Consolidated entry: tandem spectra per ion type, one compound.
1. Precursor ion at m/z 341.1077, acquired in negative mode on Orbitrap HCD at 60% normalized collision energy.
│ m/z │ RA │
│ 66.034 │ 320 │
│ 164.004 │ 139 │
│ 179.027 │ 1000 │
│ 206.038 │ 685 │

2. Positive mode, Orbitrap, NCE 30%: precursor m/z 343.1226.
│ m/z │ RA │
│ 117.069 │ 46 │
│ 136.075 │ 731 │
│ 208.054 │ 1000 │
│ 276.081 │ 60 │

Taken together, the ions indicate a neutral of 342.1150 from 341.1077 as [M-H]-, 342.1153 from 343.1226 as [M+H]+.
- Molecular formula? C17H18N4O2S
- What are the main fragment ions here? from the [M-H]- precursor, 66.034 C4H4N-
- Write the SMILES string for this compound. CC(=O)Nc1ccc2nc(NC(=O)CCCn3cccc3)sc2c1
